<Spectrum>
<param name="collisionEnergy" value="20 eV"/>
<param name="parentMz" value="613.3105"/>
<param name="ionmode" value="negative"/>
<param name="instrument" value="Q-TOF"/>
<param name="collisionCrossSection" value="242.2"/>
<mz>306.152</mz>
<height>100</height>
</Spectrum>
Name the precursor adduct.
[2M-H]-
What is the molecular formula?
C17H22FNO3
Ring/double-bond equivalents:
7
